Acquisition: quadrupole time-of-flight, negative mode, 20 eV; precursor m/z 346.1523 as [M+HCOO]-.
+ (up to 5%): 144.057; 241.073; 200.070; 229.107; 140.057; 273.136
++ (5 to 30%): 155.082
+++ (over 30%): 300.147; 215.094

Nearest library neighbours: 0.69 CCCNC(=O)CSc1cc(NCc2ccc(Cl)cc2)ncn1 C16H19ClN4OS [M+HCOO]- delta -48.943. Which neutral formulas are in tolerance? C15H19N5O2 (+0.7 ppm), C11H24FNO7 (+1.4 ppm), C10H22F3N5S (-2.3 ppm), C7H24ClN9S (-7.6 ppm), C8H24N5O5P (+8.6 ppm); 23 CHNOPSFCl formulas within 10 ppm. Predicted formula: C15H19N5O2. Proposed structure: CC(C)NC(=O)CN(C)C(=O)c1ccc(-n2cncn2)cc1.
